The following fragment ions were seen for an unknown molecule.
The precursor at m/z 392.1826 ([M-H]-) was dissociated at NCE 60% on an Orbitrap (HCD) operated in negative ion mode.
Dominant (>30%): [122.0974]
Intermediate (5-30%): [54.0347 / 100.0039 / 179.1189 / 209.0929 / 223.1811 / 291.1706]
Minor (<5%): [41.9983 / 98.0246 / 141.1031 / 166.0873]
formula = C19H27N3O6
smiles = O=C(O)CNC(=O)C1C(=O)N(C2CCCCC2)C(=O)N(C2CCCCC2)C1=O
name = Daprodustat
